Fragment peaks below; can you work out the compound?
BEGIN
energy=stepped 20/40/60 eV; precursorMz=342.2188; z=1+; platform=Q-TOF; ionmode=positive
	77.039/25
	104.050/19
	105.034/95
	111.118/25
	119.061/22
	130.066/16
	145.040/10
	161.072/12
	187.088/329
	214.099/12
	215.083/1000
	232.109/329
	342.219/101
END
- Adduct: [M+H]+
- Monoisotopic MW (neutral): 341.2103
- Looking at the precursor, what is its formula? C20H28N3O2+
- Dominant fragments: 232.109 C12H14N3O2+, 215.083 C12H11N2O2+, 187.088 C11H11N2O+
- Indicative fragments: 77.039 = phenyl
- Empirical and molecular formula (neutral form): C20H27N3O2
- Any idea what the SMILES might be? CC1CCC(C)(NC(=O)CCCc2nnc(-c3ccccc3)o2)CC1
- Name: N-(1,4-dimethylcyclohexyl)-4-(5-phenyl-1,3,4-oxadiazol-2-yl)butanamide
